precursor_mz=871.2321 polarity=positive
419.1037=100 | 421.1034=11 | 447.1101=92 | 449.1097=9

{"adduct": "[2M+Na]+", "formula": "C21H20N4O4S", "rdbe": "14", "smiles": "C(CC(=O)Nc1cc2c(cc1NC(=O)c1cccs1)OCCO2)C1(CCC#C)N=N1", "instrument": "Bruker timsTOF Pro 2", "collision_energy": "20/40/60 eV combined", "ccs": "277.5"}
